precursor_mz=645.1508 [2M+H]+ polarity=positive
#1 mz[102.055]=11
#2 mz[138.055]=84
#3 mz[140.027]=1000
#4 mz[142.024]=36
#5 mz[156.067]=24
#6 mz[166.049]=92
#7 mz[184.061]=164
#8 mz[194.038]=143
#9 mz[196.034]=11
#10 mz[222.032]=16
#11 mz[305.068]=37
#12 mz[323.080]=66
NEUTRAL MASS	322.0720
FORMULA	C15H15ClN2O4
PRECURSOR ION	C30H31Cl2N4O8+
FRAGMENTS	323.080 C15H16ClN2O4+; 305.068 C15H14ClN2O3+; 194.038 C10H9ClNO+; 184.061 C8H10NO4+; 166.049 C8H8NO3+; 140.027 C7H7ClN+; 138.055 C7H8NO2+
SMILES	O=C(NC1(C(=O)O)CC1)C1CC(=O)N(c2ccc(Cl)cc2)C1
INSTRUMENT	Bruker timsTOF Pro 2
COLLISION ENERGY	60 eV
CCS	239.7
